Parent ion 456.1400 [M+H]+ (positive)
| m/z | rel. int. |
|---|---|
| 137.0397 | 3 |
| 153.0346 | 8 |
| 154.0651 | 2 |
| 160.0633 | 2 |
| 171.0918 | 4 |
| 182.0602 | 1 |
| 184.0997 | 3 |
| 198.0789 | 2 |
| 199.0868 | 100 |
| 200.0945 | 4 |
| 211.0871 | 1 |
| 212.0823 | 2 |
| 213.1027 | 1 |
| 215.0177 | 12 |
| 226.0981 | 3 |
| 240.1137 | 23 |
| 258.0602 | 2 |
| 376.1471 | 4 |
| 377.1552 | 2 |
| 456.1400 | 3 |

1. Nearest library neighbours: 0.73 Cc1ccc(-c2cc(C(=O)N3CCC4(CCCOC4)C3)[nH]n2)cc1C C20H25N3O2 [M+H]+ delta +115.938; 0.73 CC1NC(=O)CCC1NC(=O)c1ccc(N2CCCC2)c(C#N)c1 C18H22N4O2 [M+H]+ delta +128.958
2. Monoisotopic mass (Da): 455.1315
3. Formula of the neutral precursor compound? C23H22FN3O4S
4. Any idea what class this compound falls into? Benzoxazepines
5. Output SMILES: c1(S(C)(=O)=O)ccc(C(=O)N2CCOc3ccc(-c4ccc(N)nc4)cc3C2)c(C)c1F
6. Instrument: Orbitrap ID-X
7. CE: 60% (normalized)
